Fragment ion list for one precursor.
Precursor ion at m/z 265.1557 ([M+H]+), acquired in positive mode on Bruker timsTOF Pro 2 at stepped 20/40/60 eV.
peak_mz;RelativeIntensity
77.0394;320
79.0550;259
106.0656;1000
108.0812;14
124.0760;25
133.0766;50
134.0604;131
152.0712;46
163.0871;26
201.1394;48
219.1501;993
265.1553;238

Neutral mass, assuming [M+H]+: 265.1557 - 1.0073 = 264.1484 Da.
Considering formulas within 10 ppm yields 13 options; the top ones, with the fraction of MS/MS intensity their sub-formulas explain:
C14H20N2O3 +3.9 ppm, 100%
C12H17FN6 -5.5 ppm, 58%
C9H18F2N6O -9.8 ppm, 46%
The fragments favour C14H20N2O3 (+3.9 ppm; RDBE 6).
So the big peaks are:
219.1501 C13H19N2O+, loss of formic acid (or H2O + CO) (CH2O2)
134.0604 C8H8NO+, loss of C6H13NO2
106.0656 C7H8N+, loss of C7H13NO3
79.0550 C6H7+, loss of C8H14N2O3
77.0394 C6H5+, loss of C8H16N2O3
Everything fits Cc1cc(C)nc(C(=O)NC(CC(C)C)C(=O)O)c1, a C14H20N2O3 molecule.
